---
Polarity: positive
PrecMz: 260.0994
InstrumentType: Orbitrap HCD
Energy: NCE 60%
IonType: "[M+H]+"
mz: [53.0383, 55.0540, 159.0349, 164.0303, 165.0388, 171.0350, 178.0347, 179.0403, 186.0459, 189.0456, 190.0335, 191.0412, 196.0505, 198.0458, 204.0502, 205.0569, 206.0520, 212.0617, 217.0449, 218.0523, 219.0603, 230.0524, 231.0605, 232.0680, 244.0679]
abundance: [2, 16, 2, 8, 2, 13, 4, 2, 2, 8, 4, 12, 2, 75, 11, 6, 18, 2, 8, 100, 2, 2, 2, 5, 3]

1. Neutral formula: C14H11F2N3
2. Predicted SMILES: N#Cc1cnc2c(F)cc(F)cc2c1N1CCCC1
